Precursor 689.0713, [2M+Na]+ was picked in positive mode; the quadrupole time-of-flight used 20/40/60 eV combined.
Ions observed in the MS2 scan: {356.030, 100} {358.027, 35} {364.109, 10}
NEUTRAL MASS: 333.0404
FORMULA: C16H12ClNO5
